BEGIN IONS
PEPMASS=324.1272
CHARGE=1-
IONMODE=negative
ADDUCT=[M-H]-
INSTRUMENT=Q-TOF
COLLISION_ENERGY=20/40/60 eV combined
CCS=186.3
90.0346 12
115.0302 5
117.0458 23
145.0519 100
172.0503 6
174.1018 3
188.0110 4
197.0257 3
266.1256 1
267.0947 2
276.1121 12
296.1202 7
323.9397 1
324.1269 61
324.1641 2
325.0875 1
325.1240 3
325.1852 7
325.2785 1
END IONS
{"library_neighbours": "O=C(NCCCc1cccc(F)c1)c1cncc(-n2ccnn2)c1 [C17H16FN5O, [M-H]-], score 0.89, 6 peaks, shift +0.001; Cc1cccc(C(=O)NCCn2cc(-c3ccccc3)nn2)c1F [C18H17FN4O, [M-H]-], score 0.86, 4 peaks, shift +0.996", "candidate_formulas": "C16H23NO4S (-0.9 ppm), C17H16FN5O (+1.8 ppm), C11H21ClFN5O3 (+8.6 ppm); 39 CHNOPSFCl formulas within 10 ppm", "formula": "C17H16FN5O", "groups": "amide, benzene ring, pyridine, aryl fluoride", "smiles": "CC(CNC(=O)c1cncc(-n2ccnn2)c1)c1ccc(F)cc1"}
